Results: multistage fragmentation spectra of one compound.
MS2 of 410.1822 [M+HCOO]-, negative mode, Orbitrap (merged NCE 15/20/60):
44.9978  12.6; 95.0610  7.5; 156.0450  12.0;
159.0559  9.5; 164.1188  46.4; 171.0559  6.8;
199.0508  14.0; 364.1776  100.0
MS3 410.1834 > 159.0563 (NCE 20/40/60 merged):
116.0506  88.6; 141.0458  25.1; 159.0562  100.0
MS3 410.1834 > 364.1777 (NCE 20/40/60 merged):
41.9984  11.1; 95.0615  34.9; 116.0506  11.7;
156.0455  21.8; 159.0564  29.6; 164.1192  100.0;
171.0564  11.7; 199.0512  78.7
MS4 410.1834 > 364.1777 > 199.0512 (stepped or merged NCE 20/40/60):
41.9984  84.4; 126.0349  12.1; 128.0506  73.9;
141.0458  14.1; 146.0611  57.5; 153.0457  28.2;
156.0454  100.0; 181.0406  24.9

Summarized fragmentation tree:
C21H24N5O4- -(C12H17N3O3)-> C9H7N2O-
C21H24N5O4- -(CH2O2)-> C20H22N5O2- -(C9H15N3)-> C11H7N2O2-
Q: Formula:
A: C20H23N5O2
Q: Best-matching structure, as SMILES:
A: Cc1cc(C2CCCN(C(=O)Cn3cc(C(N)=O)c4ccccc43)C2)n[nH]1
